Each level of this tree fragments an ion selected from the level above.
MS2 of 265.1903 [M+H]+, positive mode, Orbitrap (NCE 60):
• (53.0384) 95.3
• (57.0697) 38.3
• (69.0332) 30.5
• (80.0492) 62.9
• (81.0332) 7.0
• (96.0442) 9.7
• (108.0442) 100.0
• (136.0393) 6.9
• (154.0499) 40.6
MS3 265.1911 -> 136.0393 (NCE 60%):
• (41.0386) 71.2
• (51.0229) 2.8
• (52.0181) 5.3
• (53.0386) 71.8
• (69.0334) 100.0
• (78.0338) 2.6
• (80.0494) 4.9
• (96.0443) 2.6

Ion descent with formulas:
C15H25N2O2+ -(C8H19N)-> C7H6NO2+
Which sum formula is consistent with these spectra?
C15H24N2O2
Structural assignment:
CC(C)(C)CC(C)(C)NC(=O)c1ncoc1C1CC1
